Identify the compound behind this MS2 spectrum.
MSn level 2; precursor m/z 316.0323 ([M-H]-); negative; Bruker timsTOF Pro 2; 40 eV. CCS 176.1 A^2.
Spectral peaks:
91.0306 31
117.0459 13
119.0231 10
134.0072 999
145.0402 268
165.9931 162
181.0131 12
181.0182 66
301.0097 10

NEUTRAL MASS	317.0390
PRECURSOR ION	C15H11ClN3OS-
FRAGMENTS	181.0182 C8H6ClN2O-, 165.9931 C7H3ClN2O-, 145.0402 C8H5N2O-, 134.0072 C7H4NS-
FORMULA	C15H12ClN3OS
RDBE	11
GROUPS	amide, benzene ring, pyridine, thiazole, aryl chloride
SMILES	CC(NC(=O)c1ccc2ncsc2c1)c1ccc(Cl)cn1
